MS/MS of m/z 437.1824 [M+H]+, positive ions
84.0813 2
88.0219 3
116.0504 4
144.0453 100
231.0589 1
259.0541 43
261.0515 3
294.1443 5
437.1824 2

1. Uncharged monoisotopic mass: 436.1745
2. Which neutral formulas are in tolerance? C21H26F2N4O2S (+1.5 ppm), C18H25ClN8O3 (+3.0 ppm), C18H28Cl2F2N6 (+7.0 ppm), C15H33FN2O7S2 (+8.7 ppm); 198 CHNOPSFCl formulas within 10 ppm
3. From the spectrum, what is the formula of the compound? C21H26F2N4O2S
4. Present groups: amide; tertiary amine; thioether; benzene ring; indole; piperidine
5. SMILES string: CN(CC(F)F)C1CCN(C(=O)C2CSCN2C(=O)c2c[nH]c3ccccc23)CC1
6. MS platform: Bruker timsTOF Pro 2
7. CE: stepped 20/40/60 eV
8. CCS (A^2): 194.7
